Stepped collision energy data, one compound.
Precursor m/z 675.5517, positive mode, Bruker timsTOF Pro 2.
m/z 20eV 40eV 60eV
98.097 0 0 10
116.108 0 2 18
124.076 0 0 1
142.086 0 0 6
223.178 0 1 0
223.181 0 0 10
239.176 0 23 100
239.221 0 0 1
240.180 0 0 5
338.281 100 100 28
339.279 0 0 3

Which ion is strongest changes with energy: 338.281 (C19H36N3O2+) at the low end, 239.176 (C13H23N2O2+) at the high end.
Q: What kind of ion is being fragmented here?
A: [2M+H]+
Q: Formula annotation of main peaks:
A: 338.281 C19H36N3O2+; 239.176 C13H23N2O2+; 116.108 C6H14NO+; 98.097 C6H12N+
Q: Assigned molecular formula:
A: C19H35N3O2
Q: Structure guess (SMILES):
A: CC1CCN(C2CCC(NC(=O)N3CCCC(O)C3C)CC2)CC1
